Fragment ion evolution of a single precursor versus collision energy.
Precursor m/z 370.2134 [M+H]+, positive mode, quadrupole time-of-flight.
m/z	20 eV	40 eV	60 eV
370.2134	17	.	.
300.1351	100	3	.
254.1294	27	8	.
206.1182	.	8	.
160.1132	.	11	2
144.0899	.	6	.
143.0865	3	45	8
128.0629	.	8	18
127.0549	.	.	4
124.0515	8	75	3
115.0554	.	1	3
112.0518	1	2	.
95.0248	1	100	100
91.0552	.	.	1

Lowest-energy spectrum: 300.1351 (C16H18N3O3+) on top. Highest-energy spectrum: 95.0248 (C4H3N2O+) on top.
Question: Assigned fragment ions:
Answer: 300.1351 C16H18N3O3+, 254.1294 C15H16N3O+, 160.1132 C11H14N+, 143.0865 C11H11+, 128.0629 C10H8+, 124.0515 C5H6N3O+, 95.0248 C4H3N2O+
Question: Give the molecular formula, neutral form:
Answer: C21H27N3O3
Question: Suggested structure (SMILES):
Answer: CCC(CC)n1nccc1C(=O)N1CCC(C(=O)O)(c2ccccc2)CC1
Question: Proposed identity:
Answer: 1-[1-(pentan-3-yl)-1H-pyrazole-5-carbonyl]-4-phenylpiperidine-4-carboxylic acid
